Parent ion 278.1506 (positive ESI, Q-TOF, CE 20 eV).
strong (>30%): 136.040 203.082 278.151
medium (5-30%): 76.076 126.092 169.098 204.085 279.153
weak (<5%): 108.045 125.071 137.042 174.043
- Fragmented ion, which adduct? [M+H]+
- So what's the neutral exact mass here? 277.1426
- Candidate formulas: C14H19N3O3 (+2.5 ppm), C13H24ClNO3 (-4.1 ppm), C8H20N7O2P (+6.2 ppm), C11H23N3O3S (-9.7 ppm); 12 CHNOPSFCl formulas within 10 ppm
- Which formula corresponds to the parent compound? C14H19N3O3
- Best-matching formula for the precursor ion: C14H20N3O3+
- Assign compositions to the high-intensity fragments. 203.082 C11H11N2O2+, 169.098 C8H13N2O2+, 136.040 C7H6NO2+, 126.092 C7H12NO+, 76.076 C3H10NO+
- Top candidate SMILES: CN1CCOC2CN(C(=O)c3ocnc3C3CC3)CC21
- Compound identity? 5-[(4aS,7aR)-4-methyl-octahydropyrrolo[3,4-b][1,4]oxazine-6-carbonyl]-4-cyclopropyl-1,3-oxazole
